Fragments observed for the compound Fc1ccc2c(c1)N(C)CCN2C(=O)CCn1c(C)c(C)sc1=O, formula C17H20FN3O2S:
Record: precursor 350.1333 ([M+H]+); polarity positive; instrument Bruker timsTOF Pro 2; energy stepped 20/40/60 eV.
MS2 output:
x = np.array([184.044, 166.091, 151.067, 142.033, 130.033, 114.038, 87.027])
ab = np.array([100, 10, 2, 16, 40, 12, 2])
